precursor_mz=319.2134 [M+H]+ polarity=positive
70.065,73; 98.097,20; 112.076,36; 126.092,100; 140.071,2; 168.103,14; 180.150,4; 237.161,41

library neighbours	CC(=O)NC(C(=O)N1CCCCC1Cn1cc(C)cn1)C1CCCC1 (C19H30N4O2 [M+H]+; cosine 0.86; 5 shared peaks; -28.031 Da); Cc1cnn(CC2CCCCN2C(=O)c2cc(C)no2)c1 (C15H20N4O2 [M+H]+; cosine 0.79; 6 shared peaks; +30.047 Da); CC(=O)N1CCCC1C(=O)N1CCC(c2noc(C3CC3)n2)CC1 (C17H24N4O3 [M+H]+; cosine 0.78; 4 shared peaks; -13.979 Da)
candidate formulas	C17H26N4O2 (+1.7 ppm), C12H27ClN8 (+4.4 ppm), C14H30N4O2S (-8.9 ppm); 13 CHNOPSFCl formulas within 10 ppm
formula	C17H26N4O2
fragments	237.161 C13H21N2O2+; 126.092 C7H12NO+; 70.065 C4H8N+
diagnostic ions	70.065 = pyrrolinium (proline/pyrrolidine immonium)
rdbe	7
groups	amide; piperidine; pyrrolidine; pyrazole
smiles	CC(=O)N1CCCC1C(=O)N1CCCCC1Cn1cc(C)cn1
name	1-(2-{2-[(4-methyl-1H-pyrazol-1-yl)methyl]piperidine-1-carbonyl}pyrrolidin-1-yl)ethan-1-one
instrument	Bruker timsTOF Pro 2
collision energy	40 eV
ccs	171.2
